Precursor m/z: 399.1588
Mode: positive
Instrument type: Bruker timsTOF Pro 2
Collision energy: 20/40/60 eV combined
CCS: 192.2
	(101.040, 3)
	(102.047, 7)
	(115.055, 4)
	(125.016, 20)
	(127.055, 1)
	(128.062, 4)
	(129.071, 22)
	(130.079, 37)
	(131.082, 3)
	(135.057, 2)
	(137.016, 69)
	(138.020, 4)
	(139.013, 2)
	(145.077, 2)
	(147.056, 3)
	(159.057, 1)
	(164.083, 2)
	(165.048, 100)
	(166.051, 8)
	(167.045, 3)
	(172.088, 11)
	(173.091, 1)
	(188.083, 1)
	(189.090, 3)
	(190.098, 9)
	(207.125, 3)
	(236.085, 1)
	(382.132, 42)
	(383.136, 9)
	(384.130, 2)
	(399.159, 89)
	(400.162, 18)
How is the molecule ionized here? [M+H]+. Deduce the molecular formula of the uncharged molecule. C21H23ClN4O2. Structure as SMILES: NC(=O)c1cccnc1N1CCN(C(=O)C2(c3ccc(Cl)cc3)CCC2)CC1.
